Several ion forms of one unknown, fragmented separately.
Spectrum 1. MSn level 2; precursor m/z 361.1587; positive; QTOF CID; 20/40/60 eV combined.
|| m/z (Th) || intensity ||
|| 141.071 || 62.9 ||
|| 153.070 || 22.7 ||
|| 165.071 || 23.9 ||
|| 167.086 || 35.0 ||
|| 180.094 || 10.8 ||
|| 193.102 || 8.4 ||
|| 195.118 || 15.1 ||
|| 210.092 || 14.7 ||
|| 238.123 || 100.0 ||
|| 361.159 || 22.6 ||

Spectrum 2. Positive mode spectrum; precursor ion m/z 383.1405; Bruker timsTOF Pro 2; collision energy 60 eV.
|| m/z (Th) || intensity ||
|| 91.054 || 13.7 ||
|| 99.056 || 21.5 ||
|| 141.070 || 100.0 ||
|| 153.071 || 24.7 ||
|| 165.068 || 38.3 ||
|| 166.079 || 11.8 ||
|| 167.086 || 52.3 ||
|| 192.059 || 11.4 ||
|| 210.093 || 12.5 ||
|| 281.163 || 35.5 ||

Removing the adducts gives 360.1514 from 361.1587 as [M+H]+, 360.1513 from 383.1405 as [M+Na]+.
FORMULA: C19H24N2O3S
FRAGMENTS: from the [M+H]+ precursor, 238.123 C16H16NO+, 167.086 C13H11+, 165.071 C13H9+, 153.070 C12H9+, 141.071 C11H9+
SMILES: CS(=O)(=O)CCNC(=O)N1CCC(c2cccc3ccccc23)CC1
NAME: N-(2-methanesulfonylethyl)-4-(naphthalen-1-yl)piperidine-1-carboxamide
